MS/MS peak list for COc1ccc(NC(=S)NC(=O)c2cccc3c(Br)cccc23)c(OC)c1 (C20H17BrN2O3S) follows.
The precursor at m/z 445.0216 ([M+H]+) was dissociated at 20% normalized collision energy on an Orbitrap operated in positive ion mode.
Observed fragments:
S over 30%: 232.959 [C11H6BrO+] 249.986 [C11H9BrNO+]. M 5 to 30%: 154.086 [C8H12NO2+]. W up to 5%: 196.042 [C9H10NO2S+] 206.980 [C10H8Br+] 445.021 [C20H18BrN2O3S+].
